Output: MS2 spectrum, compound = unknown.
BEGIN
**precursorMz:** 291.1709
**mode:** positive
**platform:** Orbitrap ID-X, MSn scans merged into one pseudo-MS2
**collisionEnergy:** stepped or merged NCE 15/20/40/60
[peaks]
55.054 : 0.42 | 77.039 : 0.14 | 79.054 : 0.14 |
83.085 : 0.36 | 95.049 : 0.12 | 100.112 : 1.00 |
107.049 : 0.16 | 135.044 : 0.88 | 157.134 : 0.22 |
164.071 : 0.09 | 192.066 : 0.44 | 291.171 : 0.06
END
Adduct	[M+H]+
Fragments	192.066 C10H10NO3+; 157.134 C8H17N2O+; 135.044 C8H7O2+; 107.049 C7H7O+; 100.112 C6H14N+; 83.085 C6H11+; 77.039 C6H5+; 55.054 C4H7+
Formula	C16H22N2O3
Name	N-cyclohexyl-2-[(2-hydroxy-5-methylphenyl)formamido]acetamide
Smiles	Cc1ccc(O)c(C(=O)NCC(=O)NC2CCCCC2)c1
